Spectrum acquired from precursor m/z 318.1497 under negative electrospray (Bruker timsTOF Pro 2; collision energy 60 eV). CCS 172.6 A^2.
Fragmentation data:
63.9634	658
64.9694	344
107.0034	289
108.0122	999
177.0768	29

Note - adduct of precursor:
[M-H]-
Formulas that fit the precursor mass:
C13H25N3O4S (+1.3 ppm), C16H22ClN5 (+1.9 ppm), C14H26FN3S2 (+5.5 ppm), C9H21N9O2S (+9.7 ppm); 30 CHNOPSFCl formulas within 10 ppm
Neutral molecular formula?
C13H25N3O4S
Peak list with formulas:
108.0122 C2H6NO2S-, 107.0034 C2H5NO2S-, 64.9694 HO2S-, 63.9634 O2S-
Equivalents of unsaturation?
3
Substructure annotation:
sulfonamide; urea; pyrrolidine
Proposed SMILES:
CCNS(=O)(=O)C1CCN(C(=O)NCCC2CCOC2)C1
